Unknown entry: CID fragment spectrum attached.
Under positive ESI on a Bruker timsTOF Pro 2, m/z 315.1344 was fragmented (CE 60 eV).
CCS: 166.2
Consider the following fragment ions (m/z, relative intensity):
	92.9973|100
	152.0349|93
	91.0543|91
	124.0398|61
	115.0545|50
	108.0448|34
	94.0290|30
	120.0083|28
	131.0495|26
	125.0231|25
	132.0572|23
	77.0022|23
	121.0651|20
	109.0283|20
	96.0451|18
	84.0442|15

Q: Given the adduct [M+H]+, what is the neutral mass? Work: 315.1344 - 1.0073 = 314.1271 Da.
With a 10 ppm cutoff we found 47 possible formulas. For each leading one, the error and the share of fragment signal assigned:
C10H18N8O2S -0.7 ppm, 100%
C17H18N2O4 +1.5 ppm, 100%
C14H19FN2O5 -2.2 ppm, 100%
C12H19ClN6O2 +4.2 ppm, 100%
C11H19N6O3P +4.8 ppm, 100%
Coverage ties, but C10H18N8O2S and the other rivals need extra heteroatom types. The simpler C17H18N2O4 is right (+1.5 ppm; RDBE 10).
Diagnostic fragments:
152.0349 C7H6NO3+, loss of C10H13NO
124.0398 C6H6NO2+, loss of C11H13NO2
115.0545 C9H7+, loss of C8H12N2O4
92.9973 C5HO2+, loss of C12H18N2O2
91.0543 C7H7+, loss of C10H12N2O4; benzyl/tropylium
Fragment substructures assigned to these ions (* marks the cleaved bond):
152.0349 *C(=O)c1c[nH]c(=O)cc1OC
124.0398 *c1c[nH]c(=O)cc1OC
115.0545 *c1cccc(C2CC2*)c1
Verdict: COc1cccc(C2CC2NC(=O)c2c[nH]c(=O)cc2OC)c1 (formula C17H18N2O4).
A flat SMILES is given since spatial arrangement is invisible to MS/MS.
